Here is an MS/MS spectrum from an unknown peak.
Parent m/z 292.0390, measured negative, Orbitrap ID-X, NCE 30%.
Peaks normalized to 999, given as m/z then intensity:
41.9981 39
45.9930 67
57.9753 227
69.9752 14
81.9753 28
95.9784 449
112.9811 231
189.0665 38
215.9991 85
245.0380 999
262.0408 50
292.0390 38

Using [M-H]-, the arithmetic 292.0390 + 1.0073 gives 293.0463 Da for M.
26 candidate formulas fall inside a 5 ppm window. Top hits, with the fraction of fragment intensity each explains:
C7H12ClN7O2S +0.4 ppm, 98%
C9H15ClF3NO2S -0.5 ppm, 97%
C12H11N3O4S -2.6 ppm, 100%
Fragment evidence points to C12H11N3O4S; deviation -2.6 ppm, 9 rings plus double bonds.
With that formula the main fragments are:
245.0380 C12H9N2O2S-, loss of HNO2
215.9991 C10H4N2O2S-, loss of C2H6NO2
112.9811 C3HN2OS-, loss of C9H9NO3
95.9784 C3N2S-, loss of C9H10NO4
45.9930 NO2-, loss of C12H10N2O2S
Observed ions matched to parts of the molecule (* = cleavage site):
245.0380 *c1cnc(NC(=O)c2ccc(OCC)cc2)s1
215.9991 *Oc1ccc(C(=O)Nc2ncc(*)s2)cc1
112.9811 *c1ncc([N+](*)=O)s1
95.9784 *Nc1ncc(*)s1
Record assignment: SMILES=CCOc1ccc(C(=O)Nc2ncc([N+](=O)[O-])s2)cc1; formula=C12H11N3O4S
